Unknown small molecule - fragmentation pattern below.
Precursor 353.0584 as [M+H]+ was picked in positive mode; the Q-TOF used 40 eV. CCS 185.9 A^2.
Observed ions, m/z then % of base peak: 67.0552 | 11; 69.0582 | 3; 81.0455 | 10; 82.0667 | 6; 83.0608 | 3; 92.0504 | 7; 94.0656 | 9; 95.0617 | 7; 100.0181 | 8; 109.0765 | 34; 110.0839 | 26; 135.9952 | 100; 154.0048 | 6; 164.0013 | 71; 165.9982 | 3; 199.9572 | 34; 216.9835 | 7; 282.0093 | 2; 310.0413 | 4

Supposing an [M+H]+ ion, M works out to 353.0584 - 1.0073 = 352.0511 Da.
Taking C13H13ClN6O2S from the 148 candidates at 10 ppm (+0.6 ppm error, RDBE 10).
How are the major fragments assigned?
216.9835 C7H6ClN2O2S+, loss of C6H8N4
199.9572 C7H3ClNO2S+, loss of C6H11N5
135.9952 C7H3ClN+, loss of C6H11N5O2S
100.0181 C7H2N+, loss of C6H12ClN5O2S
82.0667 C5H8N+, loss of C8H6ClN5O2S
69.0582 C4H7N+, loss of C9H7ClN5O2S
67.0552 C5H7+, loss of C8H7ClN6O2S
Compound: N#Cc1ccc(S(=O)(=O)NC2CCc3nnnn3CC2)cc1Cl; Formula: C13H13ClN6O2S
